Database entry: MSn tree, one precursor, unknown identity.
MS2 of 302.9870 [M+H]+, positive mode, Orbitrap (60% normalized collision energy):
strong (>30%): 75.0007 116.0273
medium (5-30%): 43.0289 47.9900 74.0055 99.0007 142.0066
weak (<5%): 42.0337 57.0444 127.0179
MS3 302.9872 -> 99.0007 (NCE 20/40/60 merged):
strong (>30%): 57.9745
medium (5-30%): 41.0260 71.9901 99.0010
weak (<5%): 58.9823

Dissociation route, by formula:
C10H9Cl2N4OS+ -(C7H6Cl2N2O)-> C3H3N2S+
formula	C10H8Cl2N4OS
smiles	C(=O)(Nc1ccc(Cl)c(Cl)c1)Nc1nnc(C)s1
